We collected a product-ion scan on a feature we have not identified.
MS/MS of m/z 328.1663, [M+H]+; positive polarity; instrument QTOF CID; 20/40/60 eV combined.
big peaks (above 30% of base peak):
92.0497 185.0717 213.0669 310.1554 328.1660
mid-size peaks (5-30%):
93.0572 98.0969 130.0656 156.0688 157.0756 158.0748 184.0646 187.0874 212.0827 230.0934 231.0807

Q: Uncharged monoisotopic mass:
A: 327.1583
Q: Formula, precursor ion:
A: C18H22N3O3+
Q: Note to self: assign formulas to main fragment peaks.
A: 310.1554 C18H20N3O2+; 213.0669 C12H9N2O2+; 185.0717 C11H9N2O+
Q: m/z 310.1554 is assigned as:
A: C18H20N3O2+
Q: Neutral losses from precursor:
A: H2O (water) to 310.1554
Q: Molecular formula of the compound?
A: C18H21N3O3
Q: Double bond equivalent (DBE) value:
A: 10
Q: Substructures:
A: amide; alcohol; pyridine
Q: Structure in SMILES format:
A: O=C(NC1CCCCC1O)c1ncccc1OCc1ccncc1
